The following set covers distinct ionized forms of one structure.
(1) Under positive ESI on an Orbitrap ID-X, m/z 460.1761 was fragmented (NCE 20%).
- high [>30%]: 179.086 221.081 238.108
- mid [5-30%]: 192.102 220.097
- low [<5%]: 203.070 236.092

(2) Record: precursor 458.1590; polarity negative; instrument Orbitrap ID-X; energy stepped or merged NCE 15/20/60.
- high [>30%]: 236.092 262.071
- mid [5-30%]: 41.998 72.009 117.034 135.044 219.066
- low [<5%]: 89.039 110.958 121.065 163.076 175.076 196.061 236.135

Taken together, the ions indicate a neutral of 459.1688 from 460.1761 as [M+H]+, 459.1663 from 458.1590 as [M-H]-.
1. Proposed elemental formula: C27H25NO6
2. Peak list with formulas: from the [M-H]- precursor, 262.071 C13H12NO5-; 236.092 C12H14NO4-; 219.066 C12H11O4-; 117.034 C8H5O-; 41.998 CNO-
3. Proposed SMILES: CC1(C)Oc2ccc(CC(NC(=O)OCC3c4ccccc4-c4ccccc43)C(=O)O)cc2O1
4. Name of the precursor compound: Fmoc-DOPA(acetonide)-OH
